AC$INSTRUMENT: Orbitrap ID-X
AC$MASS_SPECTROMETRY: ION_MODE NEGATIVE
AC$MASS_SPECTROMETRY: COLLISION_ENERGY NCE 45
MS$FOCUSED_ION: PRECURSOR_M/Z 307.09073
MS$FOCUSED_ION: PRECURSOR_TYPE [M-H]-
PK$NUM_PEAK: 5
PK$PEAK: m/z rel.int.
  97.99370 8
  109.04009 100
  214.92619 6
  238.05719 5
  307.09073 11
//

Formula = C18H16N2OS
Groups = amide, benzene ring, thiazole
Smiles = O=C(Nc1ncc(Cc2cccc3ccccc23)s1)C1CC1
